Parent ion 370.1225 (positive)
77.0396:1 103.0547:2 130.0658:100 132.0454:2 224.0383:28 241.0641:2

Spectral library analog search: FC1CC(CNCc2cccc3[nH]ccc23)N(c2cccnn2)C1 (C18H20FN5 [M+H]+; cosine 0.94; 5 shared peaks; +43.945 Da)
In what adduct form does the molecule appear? [M+H]+
Identify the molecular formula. C19H19N3O3S
Annotated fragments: 224.0383 C10H10NO3S+, 130.0658 C9H8N+
Any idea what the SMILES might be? O=C(NCc1cc2ccccc2[nH]1)c1ccc(N2CCCS2(=O)=O)cc1
Which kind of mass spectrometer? Bruker timsTOF Pro 2
CE: 40 eV
CCS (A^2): 196.5
